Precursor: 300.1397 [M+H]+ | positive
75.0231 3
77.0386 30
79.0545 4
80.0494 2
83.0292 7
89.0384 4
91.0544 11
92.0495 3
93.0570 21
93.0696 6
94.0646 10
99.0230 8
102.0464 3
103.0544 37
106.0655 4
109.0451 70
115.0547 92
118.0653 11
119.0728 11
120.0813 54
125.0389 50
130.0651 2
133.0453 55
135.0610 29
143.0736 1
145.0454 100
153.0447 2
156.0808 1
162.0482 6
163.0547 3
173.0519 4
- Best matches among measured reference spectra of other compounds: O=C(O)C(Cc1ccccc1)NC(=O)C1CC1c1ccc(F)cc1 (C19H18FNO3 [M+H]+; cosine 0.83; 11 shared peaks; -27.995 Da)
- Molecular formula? C18H18FNO2
- Proposed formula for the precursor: C18H19FNO2+
- Determine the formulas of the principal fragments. 145.0454 C10H6F+, 133.0453 C9H6F+, 120.0813 C8H10N+, 115.0547 C9H7+, 109.0451 C7H6F+
- Moieties: amide, alcohol, benzene ring, aryl fluoride
- SMILES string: O=C(Nc1ccc(CCO)cc1)C1CC1c1cccc(F)c1
- Instrument: Bruker timsTOF Pro 2
- Which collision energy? 60 eV
- Collision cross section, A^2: 179.6
